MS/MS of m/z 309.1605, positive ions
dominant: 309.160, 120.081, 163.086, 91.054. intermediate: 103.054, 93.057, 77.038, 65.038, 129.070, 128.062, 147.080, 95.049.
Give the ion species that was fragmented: [M+H]+. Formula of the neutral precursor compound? C19H20N2O2. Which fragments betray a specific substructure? 91.054 = benzyl/tropylium; 77.038 = phenyl. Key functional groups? amide; lactam; benzene ring. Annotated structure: O=C(CCCc1ccccc1)Nc1ccc2c(c1)C(=O)NCC2. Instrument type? Orbitrap ID-X, MSn scans merged into one pseudo-MS2. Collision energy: NCE 20/40/45/60 merged.
